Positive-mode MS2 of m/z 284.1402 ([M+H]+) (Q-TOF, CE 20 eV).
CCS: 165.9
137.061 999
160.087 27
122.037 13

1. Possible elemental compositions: C16H17N3O2 (+3.0 ppm), C13H21ClF3N (+5.2 ppm), C8H21N5O4S (+5.3 ppm), C11H18ClN7 (+6.0 ppm); 20 CHNOPSFCl formulas within 10 ppm
2. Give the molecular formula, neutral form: C16H17N3O2
3. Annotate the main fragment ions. 137.061 C8H9O2+
4. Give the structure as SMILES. Oc1cc(CN(C)c2nc(C)ccc2C#N)ccc1OC
5. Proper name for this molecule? 2-{[(3-hydroxy-4-methoxyphenyl)methyl](methyl)amino}-6-methylpyridine-3-carbonitrile
